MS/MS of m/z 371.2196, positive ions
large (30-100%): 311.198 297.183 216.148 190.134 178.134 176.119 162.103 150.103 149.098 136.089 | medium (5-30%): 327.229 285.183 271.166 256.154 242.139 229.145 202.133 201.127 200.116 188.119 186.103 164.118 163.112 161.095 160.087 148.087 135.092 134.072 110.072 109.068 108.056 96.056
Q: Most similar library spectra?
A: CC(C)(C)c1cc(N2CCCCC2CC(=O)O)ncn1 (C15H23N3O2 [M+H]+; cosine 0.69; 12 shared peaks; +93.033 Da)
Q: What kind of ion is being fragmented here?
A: [M+H]+
Q: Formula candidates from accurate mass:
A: C19H26N6O2 (+1.6 ppm), C13H31ClN6O4 (+7.5 ppm), C17H36Cl2N2O2 (-8.3 ppm); 51 CHNOPSFCl formulas within 10 ppm
Q: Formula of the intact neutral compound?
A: C19H26N6O2
Q: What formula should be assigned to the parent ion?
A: C19H27N6O2+
Q: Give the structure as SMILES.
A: OC(=O)c1nc(N2CCC(c3nncn3C3CC3)CC2)cc(C(C)(C)C)n1
Q: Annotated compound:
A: 4-tert-butyl-6-[4-(4-cyclopropyl-4H-1,2,4-triazol-3-yl)piperidin-1-yl]pyrimidine-2-carboxylic acid
Q: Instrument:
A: Bruker timsTOF Pro 2
Q: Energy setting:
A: 60 eV
Q: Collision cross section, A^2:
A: 190.2
